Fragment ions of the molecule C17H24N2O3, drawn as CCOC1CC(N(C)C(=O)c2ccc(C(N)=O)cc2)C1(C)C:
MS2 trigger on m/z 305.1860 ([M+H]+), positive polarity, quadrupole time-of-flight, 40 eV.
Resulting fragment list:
mz,intensity
75.0236,2
79.0549,6
81.0707,13
103.0184,29
120.0449,19
148.0400,100
Collision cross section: 175.8
